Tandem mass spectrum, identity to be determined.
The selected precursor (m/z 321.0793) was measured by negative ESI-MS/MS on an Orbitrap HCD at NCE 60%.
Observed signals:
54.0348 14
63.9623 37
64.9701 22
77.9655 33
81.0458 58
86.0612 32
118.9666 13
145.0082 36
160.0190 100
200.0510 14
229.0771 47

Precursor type [M+Cl]-; M(neutral) = 321.0793 - 34.9694 = 286.1099 Da.
Accurate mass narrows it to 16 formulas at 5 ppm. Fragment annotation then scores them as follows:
C11H18N4O3S -0.2 ppm, 97%
C9H12F2N8O -1.1 ppm, 65%
C11H15F5N2O -1.9 ppm, 74%
C19H14N2O -2.5 ppm, 65%
Only C11H18N4O3S explains m/z 63.9623, assigning it to O2S-; C11H15F5N2O does not.
Going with C11H18N4O3S here - most fragments fit it, -0.2 ppm off, RDBE 5.
Diagnostic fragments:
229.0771 C8H13N4O2S-, loss of C3H5ClO
160.0190 C4H6N3O2S-, loss of C7H12ClNO
145.0082 C4H5N2O2S-, loss of C7H13ClN2O
86.0612 C4H8NO-, loss of C7H10ClN3O2S
81.0458 C4H5N2-, loss of C7H13ClN2O3S
77.9655 NO2S-, loss of C11H18ClN3O
63.9623 O2S-, loss of C11H18ClN4O
Fragmentation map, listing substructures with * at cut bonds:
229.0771 *N1CCC(NS(=O)(=O)c2ccnn2C)C1
160.0190 *NS(=O)(=O)c1ccnn1C
145.0082 *S(=O)(=O)c1ccnn1C
81.0458 *c1ccnn1C
All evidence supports C11H18N4O3S with the connectivity CCC(=O)N1CCC(NS(=O)(=O)c2ccnn2C)C1.
